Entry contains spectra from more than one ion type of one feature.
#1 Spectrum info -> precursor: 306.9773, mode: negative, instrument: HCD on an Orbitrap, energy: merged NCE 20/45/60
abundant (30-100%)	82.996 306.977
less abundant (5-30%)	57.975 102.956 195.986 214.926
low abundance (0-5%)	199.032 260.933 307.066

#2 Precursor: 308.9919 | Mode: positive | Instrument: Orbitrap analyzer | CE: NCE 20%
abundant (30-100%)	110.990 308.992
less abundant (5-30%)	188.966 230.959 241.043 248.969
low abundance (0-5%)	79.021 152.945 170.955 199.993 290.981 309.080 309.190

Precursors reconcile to 307.9846 from 306.9773 as [M-H]-; 307.9846 from 308.9919 as [M+H]+.
{"formula": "C13H9ClN2OS2", "fragments": "from the [M-H]- precursor, 82.996 C4H3S-", "smiles": "Cc1cc2sc(NC(=O)c3cccs3)nc2cc1Cl"}
